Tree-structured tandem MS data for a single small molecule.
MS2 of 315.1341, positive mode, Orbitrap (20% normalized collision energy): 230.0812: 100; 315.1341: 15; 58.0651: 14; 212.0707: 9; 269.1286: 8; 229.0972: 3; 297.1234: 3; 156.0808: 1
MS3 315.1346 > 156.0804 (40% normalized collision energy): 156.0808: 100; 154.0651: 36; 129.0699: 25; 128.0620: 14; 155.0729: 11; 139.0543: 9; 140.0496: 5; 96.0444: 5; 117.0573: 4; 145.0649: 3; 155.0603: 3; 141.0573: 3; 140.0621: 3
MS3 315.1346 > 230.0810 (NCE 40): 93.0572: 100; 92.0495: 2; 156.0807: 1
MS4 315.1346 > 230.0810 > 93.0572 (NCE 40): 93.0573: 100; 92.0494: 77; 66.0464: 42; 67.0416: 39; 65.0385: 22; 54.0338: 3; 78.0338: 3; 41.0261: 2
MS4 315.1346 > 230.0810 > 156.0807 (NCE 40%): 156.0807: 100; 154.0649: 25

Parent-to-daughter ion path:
C17H19N2O4+ -(C6H9NO4)-> C11H10N+
{"adduct": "[M+H]+", "formula": "C17H18N2O4", "smiles": "CC(C)(NC(=O)c1cccc(OCc2cccnc2)c1)C(=O)O"}
